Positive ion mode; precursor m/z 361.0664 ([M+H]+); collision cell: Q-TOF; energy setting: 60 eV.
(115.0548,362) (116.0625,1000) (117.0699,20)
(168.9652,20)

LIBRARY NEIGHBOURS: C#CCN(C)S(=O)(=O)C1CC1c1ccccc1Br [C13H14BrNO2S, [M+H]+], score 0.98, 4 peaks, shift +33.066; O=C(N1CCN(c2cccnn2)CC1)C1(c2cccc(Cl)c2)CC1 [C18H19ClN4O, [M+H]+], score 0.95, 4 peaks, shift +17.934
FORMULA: C16H17BrN4O
SMILES: C(=O)(N1CCC(n2cncn2)C1)C1(c2ccc(Br)cc2)CC1
